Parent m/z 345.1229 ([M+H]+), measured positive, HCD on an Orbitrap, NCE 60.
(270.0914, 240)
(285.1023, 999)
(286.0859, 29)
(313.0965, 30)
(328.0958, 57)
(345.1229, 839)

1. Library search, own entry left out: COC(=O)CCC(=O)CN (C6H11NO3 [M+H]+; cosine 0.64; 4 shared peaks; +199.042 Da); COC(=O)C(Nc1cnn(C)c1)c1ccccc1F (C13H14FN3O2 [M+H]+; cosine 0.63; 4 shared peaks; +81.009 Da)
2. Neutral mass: 344.1161
3. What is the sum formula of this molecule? C21H16N2O3
4. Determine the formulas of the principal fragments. 328.0958 C21H14NO3+, 285.1023 C19H13N2O+, 270.0914 C19H12NO+
5. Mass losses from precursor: H3N (ammonia) to 328.0958
6. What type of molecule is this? 1-benzopyrans
7. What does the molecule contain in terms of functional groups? ester; methoxy; aniline nitrogen; benzene ring
8. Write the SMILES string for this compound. c1cccc(C(=O)OC)c1-c1c2ccc(=N)cc-2oc2cc(N)ccc12
9. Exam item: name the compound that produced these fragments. Rhodamine 123 free base
